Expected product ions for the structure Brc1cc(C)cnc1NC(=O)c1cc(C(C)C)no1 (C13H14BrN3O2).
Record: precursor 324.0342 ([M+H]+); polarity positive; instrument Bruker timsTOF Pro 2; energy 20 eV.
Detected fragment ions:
324.0345   100 <C13H15BrN3O2+>, 253.9927   45 <C9H9BrN3O+>, 236.9659   38, 212.9661   31 <C7H6BrN2O+>, 281.9876   23 <C10H9BrN3O2+>, 186.9870   7 <C6H8BrN2+>, 110.0605   7 <C6H8NO+>, 240.9611   6,
254.9920   6, 68.0137   3 <C3H2NO+>, 306.0237   3 <C13H13BrN3O+>, 112.0762   3 <C6H10NO+>, 226.9818   3
